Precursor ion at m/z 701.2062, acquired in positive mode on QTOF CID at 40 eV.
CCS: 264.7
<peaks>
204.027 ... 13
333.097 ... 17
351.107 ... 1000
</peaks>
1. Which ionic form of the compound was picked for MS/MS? [2M+H]+
2. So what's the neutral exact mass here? 350.0991
3. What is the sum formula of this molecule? C16H13F3N4O2
4. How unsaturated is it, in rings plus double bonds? 11
